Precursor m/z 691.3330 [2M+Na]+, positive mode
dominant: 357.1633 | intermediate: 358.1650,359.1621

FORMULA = C18H26N2O2S
INSTRUMENT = Bruker timsTOF Pro 2
COLLISION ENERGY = 40 eV
CCS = 255.5
